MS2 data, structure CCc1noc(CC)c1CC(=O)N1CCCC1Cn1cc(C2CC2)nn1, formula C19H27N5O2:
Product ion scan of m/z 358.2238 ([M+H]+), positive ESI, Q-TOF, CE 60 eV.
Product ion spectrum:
+++ (above 30% of base peak): m/z 84.082, 110.061
++ (5-30%): m/z 82.066, 83.050, 93.034, 111.045, 112.077, 138.092, 166.124, 189.103, 191.083, 194.118, 205.099, 249.160
+ (below 5%): m/z 164.108, 166.086
Ion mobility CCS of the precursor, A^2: 177.8
